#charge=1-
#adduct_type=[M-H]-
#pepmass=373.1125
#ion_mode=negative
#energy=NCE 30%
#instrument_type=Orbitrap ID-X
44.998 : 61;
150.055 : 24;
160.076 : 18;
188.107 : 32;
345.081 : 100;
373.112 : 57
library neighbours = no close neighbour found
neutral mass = 374.1197
formula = C20H20ClFN2O2
fragments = 345.081 C18H15ClFN2O2-, 188.107 C12H14NO-, 160.076 C10H10NO-
smiles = CC(=O)Nc1ccc(C2(C(=O)NCc3ccc(F)c(Cl)c3)CCC2)cc1
name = N-[(3-CHLORO-4-FLUOROPHENYL)METHYL]-1-(4-ACETAMIDOPHENYL)CYCLOBUTANE-1-CARBOXAMIDE
